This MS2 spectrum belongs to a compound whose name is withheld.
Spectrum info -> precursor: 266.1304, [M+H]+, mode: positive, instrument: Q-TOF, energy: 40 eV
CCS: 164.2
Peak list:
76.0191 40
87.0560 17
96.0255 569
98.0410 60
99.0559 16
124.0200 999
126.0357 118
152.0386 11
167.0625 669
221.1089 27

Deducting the [M+H]+ adduct from the precursor gives 266.1304 - 1.0073 = 265.1231 Da.
Formula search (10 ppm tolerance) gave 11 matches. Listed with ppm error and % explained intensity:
C13H16FN3O2 +1.8 ppm, 100%
C10H17F2N3O3 -2.5 ppm, 100%
C13H19N3OS -6.6 ppm, 75%
Peak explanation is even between C13H16FN3O2 and C10H17F2N3O3. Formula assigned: C13H16FN3O2 (+1.8 ppm, RDBE 7).
The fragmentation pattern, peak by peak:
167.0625 C8H8FN2O+, loss of C5H9NO
126.0357 C6H5FNO+, loss of C7H12N2O
124.0200 C6H3FNO+, loss of C7H14N2O
98.0410 C5H5FN+, loss of C8H12N2O2
96.0255 C5H3FN+, loss of C8H14N2O2
Conclusion: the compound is C1(=O)NCCN(C(=O)c2cncc(F)c2)C1CCC, formula C13H16FN3O2.
